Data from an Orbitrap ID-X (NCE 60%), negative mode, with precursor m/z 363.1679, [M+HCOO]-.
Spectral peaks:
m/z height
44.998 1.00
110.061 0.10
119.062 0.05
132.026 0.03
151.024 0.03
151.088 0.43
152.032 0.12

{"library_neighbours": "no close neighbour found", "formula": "C16H22N4O3", "fragments": "151.088 C8H11N2O-, 119.062 C7H7N2-, 110.061 C6H8NO-"}
